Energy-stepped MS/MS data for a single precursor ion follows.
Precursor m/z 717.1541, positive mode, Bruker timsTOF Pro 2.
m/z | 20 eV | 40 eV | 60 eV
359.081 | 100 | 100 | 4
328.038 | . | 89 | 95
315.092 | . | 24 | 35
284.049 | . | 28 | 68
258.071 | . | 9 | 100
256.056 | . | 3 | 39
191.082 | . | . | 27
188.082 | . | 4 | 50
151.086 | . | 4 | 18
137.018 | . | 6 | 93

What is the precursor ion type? [2M+H]+
Which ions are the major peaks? 284.049 C14H10N3O2S+, 151.086 C8H11N2O+
State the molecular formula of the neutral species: C16H14N4O4S
Putative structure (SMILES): CNC(=O)c1ccc(NC(=O)Cn2c(-c3cccs3)noc2=O)cc1
